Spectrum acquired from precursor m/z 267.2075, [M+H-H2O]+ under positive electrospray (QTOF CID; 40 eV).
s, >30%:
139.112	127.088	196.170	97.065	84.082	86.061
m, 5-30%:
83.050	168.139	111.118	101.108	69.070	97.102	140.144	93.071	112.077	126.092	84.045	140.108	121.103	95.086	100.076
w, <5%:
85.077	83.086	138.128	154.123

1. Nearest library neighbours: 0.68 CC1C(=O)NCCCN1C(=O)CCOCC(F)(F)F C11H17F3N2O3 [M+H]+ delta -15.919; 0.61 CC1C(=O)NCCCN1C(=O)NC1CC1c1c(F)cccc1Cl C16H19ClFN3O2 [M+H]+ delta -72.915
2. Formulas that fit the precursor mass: C15H28N2O3 (+2.8 ppm), C13H25FN6 (-5.9 ppm), C8H25FN8O2 (+8.2 ppm), C10H26F2N6O (-9.9 ppm); 5 CHNOPSFCl formulas within 10 ppm
3. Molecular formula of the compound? C15H28N2O3
4. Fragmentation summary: 196.170 C12H22NO+; 168.139 C10H18NO+; 139.112 C9H15O+; 127.088 C6H11N2O+; 97.065 C6H9O+; 86.061 C4H8NO+; 84.082 C5H10N+; 83.050 C5H7O+
5. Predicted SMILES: CCCC(O)(CCC)CC(=O)N1CCCNC(=O)C1C
